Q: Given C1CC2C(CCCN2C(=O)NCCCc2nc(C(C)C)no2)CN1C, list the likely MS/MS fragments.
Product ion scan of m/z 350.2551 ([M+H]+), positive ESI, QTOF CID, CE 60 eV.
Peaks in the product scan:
67.055  35 (C5H7+) | 70.065  94 (C4H8N+) | 82.065  35 (C5H8N+) | 94.065  61 (C6H8N+) |
95.086  51 (C7H11+) | 96.081  49 (C6H10N+) | 108.081  55 (C7H10N+) | 110.097  100 (C7H12N+) |
120.081  27 (C8H10N+) | 122.096  29 (C8H12N+) | 124.113  36 (C8H14N+) | 127.087  27 (C6H11N2O+) |
136.113  41 (C9H14N+) | 155.155  30 (C9H19N2+) | 179.118  26 (C10H15N2O+) | 181.134  42 (C10H17N2O+)
